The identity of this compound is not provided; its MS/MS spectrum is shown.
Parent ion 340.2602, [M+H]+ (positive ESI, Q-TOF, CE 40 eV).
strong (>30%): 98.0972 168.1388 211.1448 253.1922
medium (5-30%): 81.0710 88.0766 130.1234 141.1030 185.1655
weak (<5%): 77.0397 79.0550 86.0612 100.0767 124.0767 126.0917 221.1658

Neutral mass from [M+H]+: 340.2602 - 1.0073 = 339.2529 Da.
Candidate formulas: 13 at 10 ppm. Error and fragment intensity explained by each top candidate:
C11H33N9OS +0.1 ppm, 68%
C18H33N3O3 +2.2 ppm, 91%
C13H34ClN7O +4.7 ppm, 47%
C12H34N7O2P +5.2 ppm, 41%
C23H33NO -9.7 ppm, 42%
Given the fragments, C18H33N3O3 is the most plausible formula (+2.2 ppm; RDBE 4).
Fragment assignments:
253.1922 C14H25N2O2+, loss of morpholine (C4H9NO)
211.1448 C11H19N2O2+, loss of C7H15NO
168.1388 C10H18NO+, loss of C8H16N2O2
98.0972 C6H12N+, loss of C12H22N2O3
81.0710 C6H9+, loss of C12H25N3O3
Pieces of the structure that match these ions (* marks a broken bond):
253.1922 *C1CCCCC1NC(=O)NC1CCC(OC)CC1
211.1448 *C(=O)NC1CCCCC1N1CCOCC1
168.1388 *C1CCCCC1N1CCOCC1
Structure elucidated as COC1CCC(NC(=O)NC2CCCCC2N2CCOCC2)CC1; its formula is C18H33N3O3.
